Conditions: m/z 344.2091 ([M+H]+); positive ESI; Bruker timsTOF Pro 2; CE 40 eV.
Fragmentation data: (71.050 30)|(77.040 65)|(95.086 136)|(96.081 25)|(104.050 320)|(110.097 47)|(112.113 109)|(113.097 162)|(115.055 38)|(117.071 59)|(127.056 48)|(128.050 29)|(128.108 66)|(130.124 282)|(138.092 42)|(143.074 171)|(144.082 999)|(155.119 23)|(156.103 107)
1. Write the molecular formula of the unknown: C18H25N5O2
2. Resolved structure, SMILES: n1nc(C(C)NC(=O)N2CCCC2(CC)CO)cn1-c1ccccc1
